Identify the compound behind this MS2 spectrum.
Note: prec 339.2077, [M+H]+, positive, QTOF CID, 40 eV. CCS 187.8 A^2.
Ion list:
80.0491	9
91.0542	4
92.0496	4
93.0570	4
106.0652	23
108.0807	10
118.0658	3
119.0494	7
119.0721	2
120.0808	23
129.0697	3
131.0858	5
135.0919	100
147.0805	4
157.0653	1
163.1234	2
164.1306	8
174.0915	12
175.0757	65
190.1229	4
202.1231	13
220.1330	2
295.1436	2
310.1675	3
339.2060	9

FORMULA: C21H26N2O2
RDBE: 10
GROUPS: amide, benzene ring, pyridine
SMILES: O1CCC(c2cccc(C(=O)N(CC)C(CC)c3ccncc3)c2)C1
